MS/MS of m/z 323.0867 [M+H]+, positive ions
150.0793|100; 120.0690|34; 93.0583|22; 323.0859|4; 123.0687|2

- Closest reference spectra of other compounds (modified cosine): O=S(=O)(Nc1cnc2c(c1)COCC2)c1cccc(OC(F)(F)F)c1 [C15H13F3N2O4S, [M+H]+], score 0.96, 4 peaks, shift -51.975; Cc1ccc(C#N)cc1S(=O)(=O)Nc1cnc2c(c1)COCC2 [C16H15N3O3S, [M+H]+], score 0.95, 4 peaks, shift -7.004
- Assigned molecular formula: C15H15FN2O3S
- What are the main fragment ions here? 150.0793 C8H10N2O+
- how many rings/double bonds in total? 9
- 2D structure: Cc1ccc(F)cc1S(=O)(=O)Nc1cnc2c(c1)COCC2
- Instrument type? Bruker timsTOF Pro 2
- Which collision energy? 40 eV
- Collision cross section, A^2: 174.0
